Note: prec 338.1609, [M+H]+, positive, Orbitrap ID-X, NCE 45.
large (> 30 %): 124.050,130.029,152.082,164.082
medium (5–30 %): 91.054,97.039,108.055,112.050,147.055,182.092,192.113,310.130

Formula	C18H19N5O2
Smiles	CCOc1nccnc1N1CCC(NC(=O)c2ccc(C#N)cc2)C1
Name	4-CYANO-N-[1-(3-ETHOXYPYRAZIN-2-YL)PYRROLIDIN-3-YL]BENZAMIDE
